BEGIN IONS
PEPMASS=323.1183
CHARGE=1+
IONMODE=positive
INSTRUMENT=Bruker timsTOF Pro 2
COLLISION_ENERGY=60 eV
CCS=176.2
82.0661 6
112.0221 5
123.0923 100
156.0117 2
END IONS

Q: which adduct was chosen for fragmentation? [M+H]+
What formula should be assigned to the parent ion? C14H19N4O3S+
What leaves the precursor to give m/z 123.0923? C7H8N2O3S
Which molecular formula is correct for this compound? C14H18N4O3S
Which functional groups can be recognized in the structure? carboxylic acid; amide; pyrazole; thiazole
Tentative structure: n1(C)nc(C)c(CC(=O)NC(C)c2ncc(C(=O)O)s2)c1C
